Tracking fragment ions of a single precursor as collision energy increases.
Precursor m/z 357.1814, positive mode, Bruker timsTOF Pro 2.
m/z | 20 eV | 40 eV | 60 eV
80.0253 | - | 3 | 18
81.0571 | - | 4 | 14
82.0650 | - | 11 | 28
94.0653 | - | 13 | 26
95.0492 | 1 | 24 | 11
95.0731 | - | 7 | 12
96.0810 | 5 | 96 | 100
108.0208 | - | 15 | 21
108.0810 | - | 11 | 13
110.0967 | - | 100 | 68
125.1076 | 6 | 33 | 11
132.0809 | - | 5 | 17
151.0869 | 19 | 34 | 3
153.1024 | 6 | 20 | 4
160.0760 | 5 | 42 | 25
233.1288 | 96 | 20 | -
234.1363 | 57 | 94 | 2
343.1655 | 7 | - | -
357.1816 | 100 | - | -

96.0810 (C6H10N+) becomes the base peak at high energy, while 357.1816 (C20H25N2O4+) holds that role at low energy.
1. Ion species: [M+H]+
2. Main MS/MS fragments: 234.1363 C13H18N2O2+; 233.1288 C13H17N2O2+; 160.0760 C10H10NO+; 153.1024 C8H13N2O+; 151.0869 C8H11N2O+; 132.0809 C9H10N+; 125.1076 C7H13N2+; 110.0967 C7H12N+
3. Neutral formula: C20H24N2O4
4. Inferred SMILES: COc1ccccc1OCc1ccc(C(=O)N2CC3CCN(C)C3C2)o1
